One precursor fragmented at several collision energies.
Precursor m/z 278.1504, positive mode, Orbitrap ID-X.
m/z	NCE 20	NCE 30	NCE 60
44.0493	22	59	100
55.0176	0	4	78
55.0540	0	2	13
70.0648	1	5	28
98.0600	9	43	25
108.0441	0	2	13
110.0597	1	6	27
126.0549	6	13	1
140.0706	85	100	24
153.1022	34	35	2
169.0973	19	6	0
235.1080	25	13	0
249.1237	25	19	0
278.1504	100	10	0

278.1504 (C14H20N3O3+) dominates at low energy and 44.0493 (C2H6N+) at high energy.
{"adduct": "[M+H]+", "formula": "C14H19N3O3", "smiles": "NCCOc1ccc(NC(=O)C2CCC(=O)NC2)cc1"}
